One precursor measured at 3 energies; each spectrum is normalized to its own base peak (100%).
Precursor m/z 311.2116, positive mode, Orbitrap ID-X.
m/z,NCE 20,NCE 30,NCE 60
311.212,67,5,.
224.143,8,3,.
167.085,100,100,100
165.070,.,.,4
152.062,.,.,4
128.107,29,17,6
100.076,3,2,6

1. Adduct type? [M+H]+
2. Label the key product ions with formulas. 167.085 C13H11+, 128.107 C7H14NO+
3. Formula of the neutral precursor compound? C20H26N2O
4. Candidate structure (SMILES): c1cccc(-c2ccc(CNCCCN3CCOCC3)cc2)c1
